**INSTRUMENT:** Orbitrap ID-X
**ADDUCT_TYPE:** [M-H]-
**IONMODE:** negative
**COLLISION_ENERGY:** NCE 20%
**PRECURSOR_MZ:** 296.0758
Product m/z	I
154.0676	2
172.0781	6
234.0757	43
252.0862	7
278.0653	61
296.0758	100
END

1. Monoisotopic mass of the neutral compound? 297.0842
2. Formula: C12H16BNO5S
3. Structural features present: carboxylic acid; amide; thiophene
4. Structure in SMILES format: O=C(O)CC1CCC(NC(=O)Cc2cccs2)B(O)O1
5. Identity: Vaborbactam
